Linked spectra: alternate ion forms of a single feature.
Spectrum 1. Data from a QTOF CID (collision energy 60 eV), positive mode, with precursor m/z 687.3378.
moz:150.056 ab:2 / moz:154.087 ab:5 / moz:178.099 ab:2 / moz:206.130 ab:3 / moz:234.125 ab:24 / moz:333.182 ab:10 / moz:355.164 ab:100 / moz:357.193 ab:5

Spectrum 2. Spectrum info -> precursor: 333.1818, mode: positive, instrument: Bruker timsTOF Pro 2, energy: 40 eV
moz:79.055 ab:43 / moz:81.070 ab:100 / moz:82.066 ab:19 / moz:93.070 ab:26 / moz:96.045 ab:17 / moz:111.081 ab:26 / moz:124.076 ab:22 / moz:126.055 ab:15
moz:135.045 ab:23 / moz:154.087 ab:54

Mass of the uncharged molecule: 332.1743 from 687.3378 as [2M+Na]+; 332.1745 from 333.1818 as [M+H]+.
formula	C18H24N2O4
fragments	from the [2M+Na]+ precursor, 355.164 C18H24N2NaO4+, 154.087 C8H12NO2+
smiles	O=C(NCCC1COc2ccccc2O1)N1CC2(CCOCC2)C1
